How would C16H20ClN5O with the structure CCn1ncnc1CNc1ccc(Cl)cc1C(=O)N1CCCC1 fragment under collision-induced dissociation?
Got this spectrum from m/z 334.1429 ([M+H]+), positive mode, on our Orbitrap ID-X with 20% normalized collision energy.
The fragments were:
334.143 -> 0.145 = C16H21ClN5O+
263.070 -> 1.000 = C12H12ClN4O+
237.079 -> 0.100 = C12H14ClN2O+
168.021 -> 0.042 = C8H7ClNO+
72.081 -> 0.054 = C4H10N+
